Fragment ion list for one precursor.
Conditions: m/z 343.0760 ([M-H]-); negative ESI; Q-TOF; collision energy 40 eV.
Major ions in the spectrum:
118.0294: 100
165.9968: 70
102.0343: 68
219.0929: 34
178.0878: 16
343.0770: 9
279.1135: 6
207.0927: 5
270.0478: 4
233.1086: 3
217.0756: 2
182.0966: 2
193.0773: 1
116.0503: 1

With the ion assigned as [M-H]-, the free molecule has mass 343.0760 + 1.0073 = 344.0833.
Accurate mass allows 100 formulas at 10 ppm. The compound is C17H16N2O4S (+0.6 ppm, 11 rings plus double bonds).
Fragment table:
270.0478 C14H10N2O2S-, loss of C3H5O2
178.0878 C10H12NO2-, loss of C7H3NO2S
165.9968 C7H4NO2S-, loss of C10H11NO2
102.0343 C7H4N-, loss of C10H11NO4S
So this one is 4-[4-(4-cyanobenzenesulfonamido)phenyl]butanoic acid, C17H16N2O4S, with SMILES N#Cc1ccc(S(=O)(=O)Nc2ccc(CCCC(=O)O)cc2)cc1.
